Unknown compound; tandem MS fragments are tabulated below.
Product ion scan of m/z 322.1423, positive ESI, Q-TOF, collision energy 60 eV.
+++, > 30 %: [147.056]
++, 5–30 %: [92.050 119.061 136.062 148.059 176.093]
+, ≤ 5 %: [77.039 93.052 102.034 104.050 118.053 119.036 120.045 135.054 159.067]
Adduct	[M+H]+
Neutral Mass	321.1338
Diagnostic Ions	136.062 = protonated adenine, 77.039 = phenyl
Formula	C16H15N7O
Rdbe	13
Groups	benzene ring, imidazole, pyrimidine
Smiles	O=c1[nH]c2ccc(CNc3ncnc4c3ncn4C3CC3)cc2[nH]1
Name	5-{[(9-cyclopropyl-9H-purin-6-yl)amino]methyl}-2,3-dihydro-1H-1,3-benzodiazol-2-one
